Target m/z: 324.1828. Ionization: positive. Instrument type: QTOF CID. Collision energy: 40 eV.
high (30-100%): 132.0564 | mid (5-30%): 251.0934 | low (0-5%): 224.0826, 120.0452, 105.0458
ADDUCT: [M+H]+
NEUTRAL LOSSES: C4H11N (diethylamine) to 251.0934
FORMULA: C18H21N5O
SMILES: CCN(CC)C(=O)c1ccc(NCc2cnc3ccnn3c2)cc1
NAME: N,N-diethyl-4-[({pyrazolo[1,5-a]pyrimidin-6-yl}methyl)amino]benzamide
